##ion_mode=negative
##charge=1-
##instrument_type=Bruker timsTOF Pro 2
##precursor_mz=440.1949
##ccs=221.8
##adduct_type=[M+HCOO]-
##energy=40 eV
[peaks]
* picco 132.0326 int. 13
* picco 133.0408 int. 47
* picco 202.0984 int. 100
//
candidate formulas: C14H31ClN7O2P (+0.4 ppm), C21H25N5O3 (+2.4 ppm), C13H29F4N5O2S (-2.8 ppm), C12H30N9O2PS (-3.5 ppm); 62 CHNOPSFCl formulas within 10 ppm
formula: C21H25N5O3
smiles: CC(C)Oc1ccc(CNC(=O)N2CCN(c3nc4ccccc4o3)CC2)cn1
name: 4-(1,3-benzoxazol-2-yl)-N-{[6-(propan-2-yloxy)pyridin-3-yl]methyl}piperazine-1-carboxamide
